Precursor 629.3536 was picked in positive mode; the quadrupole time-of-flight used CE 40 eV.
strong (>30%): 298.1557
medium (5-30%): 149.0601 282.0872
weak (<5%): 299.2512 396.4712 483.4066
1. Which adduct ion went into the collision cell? [2M+H]+
2. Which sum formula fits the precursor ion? C34H45N8O4+
3. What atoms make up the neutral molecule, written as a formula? C17H22N4O2
4. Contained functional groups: amide; methoxy; primary amine; benzene ring; imidazole
5. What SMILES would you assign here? CCn1cnc2c1CCN(C(=O)c1cc(CN)ccc1OC)C2
